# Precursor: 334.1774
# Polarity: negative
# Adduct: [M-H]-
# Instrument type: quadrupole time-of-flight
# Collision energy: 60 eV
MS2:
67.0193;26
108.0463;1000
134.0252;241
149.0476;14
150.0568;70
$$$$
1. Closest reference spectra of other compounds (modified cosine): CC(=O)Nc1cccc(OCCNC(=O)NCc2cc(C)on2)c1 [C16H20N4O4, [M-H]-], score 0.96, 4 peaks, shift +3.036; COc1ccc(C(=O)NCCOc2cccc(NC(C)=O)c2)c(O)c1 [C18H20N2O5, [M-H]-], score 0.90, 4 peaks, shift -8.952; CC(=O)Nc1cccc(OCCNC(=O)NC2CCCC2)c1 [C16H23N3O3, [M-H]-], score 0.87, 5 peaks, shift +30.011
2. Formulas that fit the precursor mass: C17H25N3O4 (+0.5 ppm), C15H27F2N3OS (+1.2 ppm), C16H28F2NO2P (+6.3 ppm); 27 CHNOPSFCl formulas within 10 ppm
3. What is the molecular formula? C17H25N3O4
4. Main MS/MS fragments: 150.0568 C8H8NO2-, 134.0252 C7H4NO2-, 108.0463 C6H6NO-
5. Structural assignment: CC(=O)Nc1cccc(OCCNC(=O)NC2CCC(O)CC2)c1
